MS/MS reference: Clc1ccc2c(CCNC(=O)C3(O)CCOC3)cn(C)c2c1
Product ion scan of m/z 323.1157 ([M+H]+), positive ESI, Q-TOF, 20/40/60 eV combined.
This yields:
n          peak_mz    norm. int.
================================
1          115.055    36
2          130.067    30
3          142.066    22
4          156.081    152
5          157.089    555
6          177.034    53
7          192.058    999
8          235.064    23
9          323.116    101
